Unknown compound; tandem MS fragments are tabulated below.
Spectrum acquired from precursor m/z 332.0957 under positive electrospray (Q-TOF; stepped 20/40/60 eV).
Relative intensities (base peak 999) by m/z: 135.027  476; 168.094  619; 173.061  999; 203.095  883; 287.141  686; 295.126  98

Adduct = [M+H]+
Formula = C17H17NO4S
Smiles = CN1CCC(Sc2cccc(COC(=O)c3ccco3)c2)C1=O
Name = {3-[(1-methyl-2-oxopyrrolidin-3-yl)sulfanyl]phenyl}methyl furan-2-carboxylate
